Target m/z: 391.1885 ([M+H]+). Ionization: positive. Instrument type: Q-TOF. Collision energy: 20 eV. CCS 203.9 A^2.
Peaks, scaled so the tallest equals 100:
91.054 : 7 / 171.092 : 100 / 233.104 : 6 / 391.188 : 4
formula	C21H22N6O2
smiles	O=C1CN(c2ccnc(C(=O)NCc3ccc(Cn4ccnc4)cc3)c2)CCN1
